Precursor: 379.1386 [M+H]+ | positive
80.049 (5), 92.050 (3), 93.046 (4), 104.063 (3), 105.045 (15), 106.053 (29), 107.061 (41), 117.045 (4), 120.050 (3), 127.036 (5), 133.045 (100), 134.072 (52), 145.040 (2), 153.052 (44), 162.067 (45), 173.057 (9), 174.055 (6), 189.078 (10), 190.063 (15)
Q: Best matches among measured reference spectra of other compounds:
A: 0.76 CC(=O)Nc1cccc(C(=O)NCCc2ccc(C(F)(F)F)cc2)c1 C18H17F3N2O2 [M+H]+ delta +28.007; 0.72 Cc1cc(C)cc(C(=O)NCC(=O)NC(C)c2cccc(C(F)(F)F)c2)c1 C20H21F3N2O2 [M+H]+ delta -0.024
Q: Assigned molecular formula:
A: C18H17F3N4O2
Q: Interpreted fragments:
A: 190.063 C9H8N3O2+, 189.078 C9H9N4O+, 173.057 C9H8F3+, 162.067 C8H8N3O+, 153.052 C9H7F2+, 134.072 C7H8N3+, 127.036 C7H5F2+
Q: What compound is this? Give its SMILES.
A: Cc1cc(C(=O)NC(C)c2ccc(C(F)(F)F)cc2)c2c(=O)[nH]n(C)c2n1
Q: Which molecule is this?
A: 1,6-dimethyl-3-oxo-N-{1-[4-(trifluoromethyl)phenyl]ethyl}-1H,2H,3H-pyrazolo[3,4-b]pyridine-4-carboxamide
Q: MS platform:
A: Bruker timsTOF Pro 2
Q: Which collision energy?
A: 60 eV
Q: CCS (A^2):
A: 192.7
